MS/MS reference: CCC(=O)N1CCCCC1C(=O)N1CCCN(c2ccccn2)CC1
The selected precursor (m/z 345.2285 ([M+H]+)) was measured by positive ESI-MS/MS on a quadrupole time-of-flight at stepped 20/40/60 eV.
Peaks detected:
big peaks: 84.0809 [C5H10N+] 140.1076 [C8H14NO+] 168.1027 [C9H14NO2+]
mid-size peaks: 345.2287 [C19H29N4O2+]
